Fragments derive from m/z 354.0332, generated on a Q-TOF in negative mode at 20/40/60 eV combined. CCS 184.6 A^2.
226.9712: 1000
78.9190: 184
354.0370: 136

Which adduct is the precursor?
[M-H]-
Formula:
C15H18BrNO4
What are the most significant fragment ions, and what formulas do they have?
78.9190 Br-
Key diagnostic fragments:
78.9190 = bromide
Identify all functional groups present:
carboxylic acid, amide, benzene ring, morpholine, aryl bromide
What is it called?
2-{4-[3-(3-bromophenyl)propanoyl]morpholin-2-yl}acetic acid
Structural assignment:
O=C(O)CC1CN(C(=O)CCc2cccc(Br)c2)CCO1
